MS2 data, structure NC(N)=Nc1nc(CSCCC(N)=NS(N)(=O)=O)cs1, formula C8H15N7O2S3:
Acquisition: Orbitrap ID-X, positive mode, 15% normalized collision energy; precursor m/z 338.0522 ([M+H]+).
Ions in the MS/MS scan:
71.060  229 = C3H7N2+
189.026  999 = C5H9N4S2+
259.080  681 = C8H15N6S2+
338.052  21 = C8H16N7O2S3+
